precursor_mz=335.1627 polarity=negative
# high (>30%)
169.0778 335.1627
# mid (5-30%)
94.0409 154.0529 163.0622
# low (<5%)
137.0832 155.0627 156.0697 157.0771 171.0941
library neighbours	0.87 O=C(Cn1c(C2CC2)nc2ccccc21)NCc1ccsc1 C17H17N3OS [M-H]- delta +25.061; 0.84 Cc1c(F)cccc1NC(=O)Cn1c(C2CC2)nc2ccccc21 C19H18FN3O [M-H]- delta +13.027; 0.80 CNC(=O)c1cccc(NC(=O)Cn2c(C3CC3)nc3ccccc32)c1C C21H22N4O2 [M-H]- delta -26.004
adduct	[M-H]-
neutral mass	336.1699
candidate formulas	C18H20N6O (+0.3 ppm), C20H23F3O (-0.4 ppm), C15H29O6P (-0.6 ppm), C12H25ClF4N4 (-1.2 ppm), C16H30FO2PS (+3.5 ppm); 40 CHNOPSFCl formulas within 10 ppm
formula	C18H20N6O
smiles	O=C(Cn1c(C2CC2)nc2ccccc21)NCCNc1ncccn1
instrument	Bruker timsTOF Pro 2
collision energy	stepped 20/40/60 eV
ccs	185.3
